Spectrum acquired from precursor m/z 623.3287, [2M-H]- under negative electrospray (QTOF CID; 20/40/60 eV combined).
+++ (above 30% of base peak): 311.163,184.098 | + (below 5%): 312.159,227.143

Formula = C15H24N2O5
Name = 2-{4-[2-(2-oxoazocan-1-yl)acetyl]morpholin-2-yl}acetic acid
Smiles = O=C(O)CC1CN(C(=O)CN2CCCCCCC2=O)CCO1
